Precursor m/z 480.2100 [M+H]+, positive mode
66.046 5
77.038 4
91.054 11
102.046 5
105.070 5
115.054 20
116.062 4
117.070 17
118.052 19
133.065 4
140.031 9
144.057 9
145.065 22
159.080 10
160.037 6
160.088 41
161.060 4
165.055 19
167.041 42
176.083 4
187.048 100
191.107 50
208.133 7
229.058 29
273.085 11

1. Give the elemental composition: C24H28F3N3O4
2. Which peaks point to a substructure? 91.054 = benzyl/tropylium
3. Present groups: methoxy; aniline nitrogen; urea; benzene ring; morpholine; pyrrolidine; trifluoromethyl
4. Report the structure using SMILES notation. COc1ccc(C2CCCN2C(=O)Nc2cc(C(F)(F)F)ccc2N2CCOCC2)cc1OC
5. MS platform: Orbitrap ID-X, MSn scans merged into one pseudo-MS2
6. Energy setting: stepped or merged NCE 20/30/40/60
